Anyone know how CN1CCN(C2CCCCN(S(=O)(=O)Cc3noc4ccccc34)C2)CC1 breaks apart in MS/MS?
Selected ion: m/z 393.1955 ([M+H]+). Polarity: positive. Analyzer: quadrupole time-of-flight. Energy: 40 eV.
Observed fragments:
Medium, 5 to 30%:
77.039 / 81.070 / 82.066 / 96.081 / 97.089 / 98.095 / 101.108 / 104.050 / 144.049 / 150.056 / 161.073 / 175.087 / 198.198 / 225.034 / 229.135 / 239.049 / 293.096 / 393.196
Large, over 30%:
110.097 / 132.045
Collision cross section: 185.0
